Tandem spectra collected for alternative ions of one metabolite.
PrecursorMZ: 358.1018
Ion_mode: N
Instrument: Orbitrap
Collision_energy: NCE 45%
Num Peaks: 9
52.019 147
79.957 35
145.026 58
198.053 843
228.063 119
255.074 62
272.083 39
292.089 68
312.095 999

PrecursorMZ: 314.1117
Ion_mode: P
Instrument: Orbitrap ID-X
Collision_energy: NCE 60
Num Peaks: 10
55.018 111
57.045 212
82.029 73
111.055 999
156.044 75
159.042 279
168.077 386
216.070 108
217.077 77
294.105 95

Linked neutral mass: 313.1036 from 358.1018 as [M+HCOO]-, 313.1044 from 314.1117 as [M+H]+
Question: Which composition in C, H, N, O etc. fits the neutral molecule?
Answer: C14H14F3N3O2
Question: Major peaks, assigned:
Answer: from the [M+HCOO]- precursor, 312.095 C14H13F3N3O2-, 292.089 C14H12F2N3O2-, 272.083 C14H11FN3O2-, 145.026 C7H4F3-
Question: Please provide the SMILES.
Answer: Cn1c(NCc2cccc(C(F)(F)F)c2)cc(=O)n(C)c1=O
